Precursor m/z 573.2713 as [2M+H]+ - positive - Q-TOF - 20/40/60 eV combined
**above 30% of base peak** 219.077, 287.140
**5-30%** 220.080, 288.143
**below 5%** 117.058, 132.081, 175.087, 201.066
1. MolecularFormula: C16H18N2O3
2. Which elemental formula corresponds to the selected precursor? C32H37N4O6+
3. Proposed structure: Cc1c[nH]c(=O)n1-c1ccc(C(=O)OC2CCCC2)cc1
